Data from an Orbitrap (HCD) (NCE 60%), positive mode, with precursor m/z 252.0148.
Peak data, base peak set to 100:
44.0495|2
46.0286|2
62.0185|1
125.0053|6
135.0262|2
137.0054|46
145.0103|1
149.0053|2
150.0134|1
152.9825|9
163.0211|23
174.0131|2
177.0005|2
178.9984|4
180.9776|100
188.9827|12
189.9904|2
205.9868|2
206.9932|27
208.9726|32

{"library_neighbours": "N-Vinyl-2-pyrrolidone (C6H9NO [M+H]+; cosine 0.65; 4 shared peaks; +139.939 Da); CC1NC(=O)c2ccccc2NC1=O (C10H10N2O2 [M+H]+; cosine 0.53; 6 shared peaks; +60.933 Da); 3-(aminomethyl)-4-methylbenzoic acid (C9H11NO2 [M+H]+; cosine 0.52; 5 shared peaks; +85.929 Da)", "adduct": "[M+H]+", "candidate_formulas": "C11H9NO2S2 (+0.2 ppm), C6H10ClN5S2 (+3.6 ppm), C10H5NO7 (+3.7 ppm), C8H10FNO3S2 (-4.3 ppm); 12 CHNOPSFCl formulas within 5 ppm", "formula": "C11H9NO2S2", "neutral_losses": "CH3NO (formamide (or NH3 + CO)) to 206.9932", "class": "1-benzothiophenes", "smiles": "O=C1NCCSc2c1sc1ccc(O)cc21", "name": "kb NB 142-70"}
